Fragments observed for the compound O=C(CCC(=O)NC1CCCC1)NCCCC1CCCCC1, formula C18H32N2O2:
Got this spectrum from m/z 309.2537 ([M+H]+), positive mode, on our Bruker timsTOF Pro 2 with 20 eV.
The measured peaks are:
high, >30%: m/z 168.103 [C9H14NO2+] 224.165 [C13H22NO2+]
mid, 5-30%: m/z 100.039 [C4H6NO2+] 309.254 [C18H33N2O2+]
CCS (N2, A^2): 193.6
